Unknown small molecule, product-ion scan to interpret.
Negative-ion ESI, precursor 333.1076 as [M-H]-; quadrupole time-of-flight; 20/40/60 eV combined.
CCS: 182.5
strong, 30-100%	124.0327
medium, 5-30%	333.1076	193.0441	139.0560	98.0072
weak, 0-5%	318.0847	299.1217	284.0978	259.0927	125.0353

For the [M-H]- case the neutral comes to 333.1076 + 1.0073 = 334.1149 Da.
10 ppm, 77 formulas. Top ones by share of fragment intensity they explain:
C17H19FN2O2S -0.8 ppm, 100%
C10H19FN8S2 -2.8 ppm, 100%
C10H16F2N8OS +3.9 ppm, 100%
C14H20F2N2O3S -4.2 ppm, 100%
In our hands C17H19FN2O2S and C10H19FN8S2 covered the product ions equally; we went with C17H19FN2O2S (-0.8 ppm, RDBE 9).
Can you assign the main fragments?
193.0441 C9H9N2OS-, loss of C8H9FO
139.0560 C8H8FO-, loss of C9H10N2OS
124.0327 C7H5FO-, loss of C10H13N2OS
98.0072 C4H4NS-, loss of C13H14FNO2
The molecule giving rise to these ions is COc1ccc(CC(=O)NC(c2nc(C)cs2)C2CC2)cc1F (C17H19FN2O2S).
